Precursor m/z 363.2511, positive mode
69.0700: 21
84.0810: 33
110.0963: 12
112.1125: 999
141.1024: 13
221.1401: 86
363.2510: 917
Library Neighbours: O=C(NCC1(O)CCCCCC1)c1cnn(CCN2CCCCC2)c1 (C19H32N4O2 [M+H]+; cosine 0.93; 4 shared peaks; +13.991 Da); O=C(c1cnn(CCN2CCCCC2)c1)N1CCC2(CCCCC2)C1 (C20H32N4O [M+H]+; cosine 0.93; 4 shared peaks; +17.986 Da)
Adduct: [M+H]+
Formula: C18H30N6O2
Precursor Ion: C18H31N6O2+
Fragments: 221.1401 C11H17N4O+, 112.1125 C7H14N+, 84.0810 C5H10N+
Diagnostic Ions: 84.0810 = tetrahydropyridinium (piperidine type)
Smiles: CCN1CCCN(C(=O)Nc2cnn(CCN3CCCCC3)c2)CC1=O
Instrument: Bruker timsTOF Pro 2
Collision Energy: stepped 20/40/60 eV
Ccs: 196.2
